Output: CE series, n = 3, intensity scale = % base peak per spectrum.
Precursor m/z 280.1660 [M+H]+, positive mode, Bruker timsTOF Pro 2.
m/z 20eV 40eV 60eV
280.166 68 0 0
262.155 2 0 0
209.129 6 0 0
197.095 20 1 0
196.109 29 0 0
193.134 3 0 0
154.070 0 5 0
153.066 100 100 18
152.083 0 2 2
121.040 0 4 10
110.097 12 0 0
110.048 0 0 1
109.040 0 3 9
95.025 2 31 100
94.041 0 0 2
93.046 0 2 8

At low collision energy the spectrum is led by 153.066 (C7H9N2O2+); at high energy, 95.025 (C4H3N2O+) takes over.
{"fragments": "196.109 C9H14N3O2+, 153.066 C7H9N2O2+, 110.097 C7H12N+, 95.025 C4H3N2O+", "formula": "C14H21N3O3", "smiles": "COCCn1ccc(C(=O)N2CCOC(C3CC3)C2)n1", "name": "2-cyclopropyl-4-[1-(2-methoxyethyl)-1H-pyrazole-3-carbonyl]morpholine"}
